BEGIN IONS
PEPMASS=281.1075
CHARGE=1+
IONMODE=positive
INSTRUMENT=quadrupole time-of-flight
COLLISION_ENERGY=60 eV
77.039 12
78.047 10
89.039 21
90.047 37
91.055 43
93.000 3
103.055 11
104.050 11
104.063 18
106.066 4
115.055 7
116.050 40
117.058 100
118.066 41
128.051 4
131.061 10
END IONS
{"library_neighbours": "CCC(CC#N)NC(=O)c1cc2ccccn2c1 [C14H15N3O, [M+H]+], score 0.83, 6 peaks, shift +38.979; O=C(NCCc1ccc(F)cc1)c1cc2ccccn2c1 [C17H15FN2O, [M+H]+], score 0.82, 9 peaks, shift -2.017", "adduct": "[M+H]+", "candidate_formulas": "C12H16N4O2S (+3.0 ppm), C7H16F4N4OS (+7.6 ppm), C6H16ClF3N6O (-8.6 ppm); 31 CHNOPSFCl formulas within 10 ppm", "formula": "C12H16N4O2S", "name": "2-[2-(ethanesulfonyl)ethyl]-5-(2-methylphenyl)-2H-1,2,3,4-tetrazole", "smiles": "CCS(=O)(=O)CCn1nnc(-c2ccccc2C)n1"}
